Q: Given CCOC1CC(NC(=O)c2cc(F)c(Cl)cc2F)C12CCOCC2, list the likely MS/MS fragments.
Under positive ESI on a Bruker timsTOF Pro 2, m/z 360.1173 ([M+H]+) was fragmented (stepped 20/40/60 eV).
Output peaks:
strong (>30%): 174.977 [C7H2ClF2O+] 123.081
medium (5-30%): 105.071 146.981 [C6H2ClF2+] 314.076 [C15H15ClF2NO2+] 192.003 [C7H5ClF2NO+] 93.071 77.040 284.066 [C14H13ClF2NO+] 95.086 [C7H11+] 360.118 [C17H21ClF2NO3+] 79.055
weak (<5%): 91.055 204.003 [C8H5ClF2NO+] 296.066 [C15H13ClF2NO+] 103.055 96.984
CCS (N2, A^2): 178.7
